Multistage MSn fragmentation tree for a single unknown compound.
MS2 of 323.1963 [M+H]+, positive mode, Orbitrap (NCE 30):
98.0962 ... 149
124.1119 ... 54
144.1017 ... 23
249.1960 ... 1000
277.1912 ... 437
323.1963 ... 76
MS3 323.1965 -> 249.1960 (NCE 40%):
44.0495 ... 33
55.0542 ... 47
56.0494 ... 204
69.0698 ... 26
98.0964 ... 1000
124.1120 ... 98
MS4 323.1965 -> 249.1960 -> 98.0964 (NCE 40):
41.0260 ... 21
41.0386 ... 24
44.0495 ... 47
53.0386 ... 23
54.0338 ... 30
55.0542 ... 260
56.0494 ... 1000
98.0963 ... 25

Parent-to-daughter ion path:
C17H27N2O4+ -(C2H2O3)-> C15H25N2O+ -(C9H13NO)-> C6H12N+
Formula	C17H26N2O4
Name	Perindoprilat Lactam A
Smiles	C1(=O)C2CC3CCCCC3N2C(=O)C(C)N1C(CCC)C(=O)O
